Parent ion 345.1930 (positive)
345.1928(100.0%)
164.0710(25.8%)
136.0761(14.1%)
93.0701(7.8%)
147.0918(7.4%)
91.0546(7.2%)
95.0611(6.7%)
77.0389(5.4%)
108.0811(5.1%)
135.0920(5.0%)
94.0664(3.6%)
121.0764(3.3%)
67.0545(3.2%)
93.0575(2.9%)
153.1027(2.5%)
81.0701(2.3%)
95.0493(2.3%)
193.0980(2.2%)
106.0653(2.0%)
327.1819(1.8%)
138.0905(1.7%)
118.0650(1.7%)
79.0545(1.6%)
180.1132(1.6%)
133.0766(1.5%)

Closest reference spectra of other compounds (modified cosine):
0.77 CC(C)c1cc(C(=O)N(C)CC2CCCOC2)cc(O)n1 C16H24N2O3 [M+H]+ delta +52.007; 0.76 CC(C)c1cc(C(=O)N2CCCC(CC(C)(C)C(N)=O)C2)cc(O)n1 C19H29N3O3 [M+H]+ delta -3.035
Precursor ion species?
[M+H]+
Anyone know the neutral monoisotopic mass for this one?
344.1848
Deduce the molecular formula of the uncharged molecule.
C18H24N4O3
Label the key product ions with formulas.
164.0710 C9H10NO2+; 147.0918 C9H11N2+; 136.0761 C8H10NO+
Lost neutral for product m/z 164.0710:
C9H15N3O
Annotated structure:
CC(C)c1cc(C(=O)N2CC(CO)C(c3cnn(C)c3)C2)cc(O)n1
Instrument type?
Bruker timsTOF Pro 2
CE:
stepped 20/40/60 eV
CCS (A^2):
182.3
